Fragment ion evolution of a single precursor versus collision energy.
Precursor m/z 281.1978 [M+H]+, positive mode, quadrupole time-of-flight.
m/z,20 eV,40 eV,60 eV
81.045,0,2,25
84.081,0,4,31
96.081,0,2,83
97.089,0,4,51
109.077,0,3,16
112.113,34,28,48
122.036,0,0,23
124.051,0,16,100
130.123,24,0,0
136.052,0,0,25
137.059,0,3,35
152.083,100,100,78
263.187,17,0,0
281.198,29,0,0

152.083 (C7H10N3O+) is most intense at low collision energy but is overtaken by 124.051 (C5H6N3O+) at high collision energy.
{"fragments": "263.187 C14H23N4O+, 152.083 C7H10N3O+, 137.059 C8H9O2+, 136.052 C6H6N3O+, 130.123 C7H16NO+, 124.051 C5H6N3O+, 122.036 C5H4N3O+, 112.113 C7H14N+", "formula": "C14H24N4O2", "smiles": "CCc1nn(C)cc1NC(=O)N1CCCC1C(C)(C)O"}
